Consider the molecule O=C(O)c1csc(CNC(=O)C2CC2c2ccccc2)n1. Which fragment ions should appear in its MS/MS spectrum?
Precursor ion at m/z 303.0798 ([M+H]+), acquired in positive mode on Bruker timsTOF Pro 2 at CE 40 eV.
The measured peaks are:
+++ above 30% of base peak	127.0547 117.0707
++ 5-30%	145.0657 115.0546 91.0544
Collision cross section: 173.6
